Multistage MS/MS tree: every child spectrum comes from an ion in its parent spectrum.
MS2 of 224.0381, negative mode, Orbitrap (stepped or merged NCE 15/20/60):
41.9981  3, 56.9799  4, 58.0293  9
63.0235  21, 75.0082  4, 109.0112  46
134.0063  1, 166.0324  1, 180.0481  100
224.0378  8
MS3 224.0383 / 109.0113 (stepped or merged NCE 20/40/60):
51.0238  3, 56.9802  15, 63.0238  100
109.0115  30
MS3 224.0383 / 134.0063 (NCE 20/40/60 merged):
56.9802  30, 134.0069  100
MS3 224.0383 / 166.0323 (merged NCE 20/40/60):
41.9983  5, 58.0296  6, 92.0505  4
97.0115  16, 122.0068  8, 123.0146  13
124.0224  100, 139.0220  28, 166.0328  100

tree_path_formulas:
C10H10NO3S-, minus C4H5NO3 gives C6H5S-
C10H10NO3S-, minus C3H6O3 gives C7H4NS-
C10H10NO3S-, minus C2H2O2 gives C8H8NOS-
Adduct: [M-H]-
Formula: C10H11NO3S
Smiles: CC(=O)N1CCc2sc(C(=O)O)cc2C1
Name: 5-acetyl-4H,5H,6H,7H-thieno[3,2-c]pyridine-2-carboxylic acid
